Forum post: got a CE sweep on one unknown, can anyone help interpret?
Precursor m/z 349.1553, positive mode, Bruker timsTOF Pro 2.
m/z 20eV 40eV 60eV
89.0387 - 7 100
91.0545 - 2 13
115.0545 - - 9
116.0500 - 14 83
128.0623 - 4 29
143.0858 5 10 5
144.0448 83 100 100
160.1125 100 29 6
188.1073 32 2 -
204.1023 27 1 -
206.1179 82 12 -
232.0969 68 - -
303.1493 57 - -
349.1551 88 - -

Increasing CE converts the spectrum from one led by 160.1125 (C11H14N+) to one led by 89.0387 (C7H5+).
adduct: [M+H]+
formula: C21H20N2O3
smiles: O=C(c1cc2ccccc2[nH]1)N1CCC(C(=O)O)(c2ccccc2)CC1
